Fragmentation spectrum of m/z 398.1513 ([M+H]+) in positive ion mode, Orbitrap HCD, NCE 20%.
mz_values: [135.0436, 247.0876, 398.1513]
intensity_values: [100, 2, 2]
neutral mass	397.1438
candidate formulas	C21H20FN3O4 (+0.6 ppm), C11H18F3N9O4 (+1.6 ppm), C17H19N9OS (+1.8 ppm), C13H24FN5O6S (+2.2 ppm), C16H30Cl2N3O2P (-3.1 ppm); 63 CHNOPSFCl formulas within 5 ppm
formula	C21H20FN3O4
groups	amide, benzene ring, pyrazole, aryl fluoride
smiles	CCCOc1cn(-c2ccc(F)cc2)nc1C(=O)NCc1ccc2c(c1)OCO2
